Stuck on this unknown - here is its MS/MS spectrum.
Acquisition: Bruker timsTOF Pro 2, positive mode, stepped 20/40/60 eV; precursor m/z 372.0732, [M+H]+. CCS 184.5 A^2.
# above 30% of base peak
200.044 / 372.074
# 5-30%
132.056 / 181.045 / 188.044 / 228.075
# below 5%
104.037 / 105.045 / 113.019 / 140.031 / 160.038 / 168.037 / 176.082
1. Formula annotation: C16H13ClF3N3O2
2. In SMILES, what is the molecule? OC(COc1ccc(Cl)cc1)Cn1nc(C(F)(F)F)c2cnccc21
